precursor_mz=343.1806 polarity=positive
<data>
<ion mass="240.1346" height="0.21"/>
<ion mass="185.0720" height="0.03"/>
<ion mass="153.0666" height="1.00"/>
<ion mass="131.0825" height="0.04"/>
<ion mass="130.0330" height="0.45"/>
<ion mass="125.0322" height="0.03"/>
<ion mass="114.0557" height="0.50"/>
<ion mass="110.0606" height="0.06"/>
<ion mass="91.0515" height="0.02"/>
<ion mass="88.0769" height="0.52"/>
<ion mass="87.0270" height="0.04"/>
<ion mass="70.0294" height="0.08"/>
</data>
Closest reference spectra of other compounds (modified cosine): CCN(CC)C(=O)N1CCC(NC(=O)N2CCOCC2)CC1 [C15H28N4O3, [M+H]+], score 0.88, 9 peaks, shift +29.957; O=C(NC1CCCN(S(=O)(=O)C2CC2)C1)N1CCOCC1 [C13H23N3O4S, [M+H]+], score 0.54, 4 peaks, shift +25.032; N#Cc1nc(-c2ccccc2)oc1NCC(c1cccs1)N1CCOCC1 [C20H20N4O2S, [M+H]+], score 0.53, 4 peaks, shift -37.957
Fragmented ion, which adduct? [M+H]+
Monoisotopic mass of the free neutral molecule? 342.1726
Elemental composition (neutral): C15H26N4O3S
Top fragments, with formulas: 240.1346 C11H18N3O3+, 153.0666 C7H9N2O2+, 130.0330 C5H8NOS+, 114.0557 C5H8NO2+, 110.0606 C6H8NO+, 88.0769 C4H10NO+, 87.0270 C4H7S+, 70.0294 C3H4NO+
Enter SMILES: O=C(NC1CCN(C(=O)N2CCSCC2)CC1)N1CCOCC1
MS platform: Bruker timsTOF Pro 2
Energy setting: 40 eV
Collision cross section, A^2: 182.0
